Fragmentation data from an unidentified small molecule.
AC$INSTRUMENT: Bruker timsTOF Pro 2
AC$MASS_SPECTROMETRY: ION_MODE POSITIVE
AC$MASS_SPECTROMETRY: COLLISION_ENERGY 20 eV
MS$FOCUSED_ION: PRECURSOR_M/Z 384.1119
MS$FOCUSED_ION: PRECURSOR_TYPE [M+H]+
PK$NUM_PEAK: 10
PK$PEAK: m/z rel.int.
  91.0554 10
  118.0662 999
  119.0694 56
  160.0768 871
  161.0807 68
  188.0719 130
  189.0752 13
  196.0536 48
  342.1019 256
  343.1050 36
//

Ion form [M+H]+; neutral M computed as 384.1119 - 1.0073 = 383.1046.
Accurate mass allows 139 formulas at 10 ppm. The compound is C20H18ClN3O3 (+2.5 ppm, 13 rings plus double bonds).
Peak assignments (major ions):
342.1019 C18H17ClN3O2+, loss of ketene (C2H2O)
160.0768 C10H10NO+, loss of C10H9ClN2O2
118.0662 C8H8N+, loss of C12H11ClN2O3
Candidate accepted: CCOc1ccc(-c2noc(C3Cc4ccccc4N3C(C)=O)n2)cc1Cl, C20H18ClN3O3.
